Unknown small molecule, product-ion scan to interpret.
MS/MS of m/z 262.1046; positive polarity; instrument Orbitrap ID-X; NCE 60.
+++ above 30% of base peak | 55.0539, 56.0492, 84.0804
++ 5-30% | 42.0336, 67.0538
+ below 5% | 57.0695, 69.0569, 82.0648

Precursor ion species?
[M+H]+
Identify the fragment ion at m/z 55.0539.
C4H7+
Peaks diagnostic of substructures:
84.0804 = tetrahydropyridinium (piperidine type), 57.0695 = butyl cation
Provide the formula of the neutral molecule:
C12H14F3NO2
RDBE:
5
Substructure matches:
secondary amine, benzene ring, piperidine, trifluoromethyl
Top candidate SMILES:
FC(F)(F)Oc1ccc(OC2CCNCC2)cc1
What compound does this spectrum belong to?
4-[4-(Trifluoromethoxy)phenoxy]piperidine
